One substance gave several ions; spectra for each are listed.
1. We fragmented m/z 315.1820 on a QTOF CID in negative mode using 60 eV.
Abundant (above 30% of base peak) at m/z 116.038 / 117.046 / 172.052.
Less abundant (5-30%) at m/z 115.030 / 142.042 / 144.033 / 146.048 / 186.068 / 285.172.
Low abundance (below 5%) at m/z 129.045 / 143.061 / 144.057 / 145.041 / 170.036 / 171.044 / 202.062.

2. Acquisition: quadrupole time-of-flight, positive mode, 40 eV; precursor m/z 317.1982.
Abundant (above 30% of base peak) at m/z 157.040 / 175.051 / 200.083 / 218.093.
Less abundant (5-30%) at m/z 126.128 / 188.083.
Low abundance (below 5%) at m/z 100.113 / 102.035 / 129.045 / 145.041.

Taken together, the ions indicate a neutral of 316.1893 from 315.1820 as [M-H]-, 316.1909 from 317.1982 as [M+H]+.
formula: C17H24N4O2
fragments: from the [M-H]- precursor, 172.052 C9H6N3O-, 144.033 C8H4N2O-, 117.046 C7H5N2-, 116.038 C7H4N2-, 115.030 C7H3N2-
smiles: CC1(C)CCN(CCNC(=O)c2ccc3[nH]c(CO)nc3c2)C1
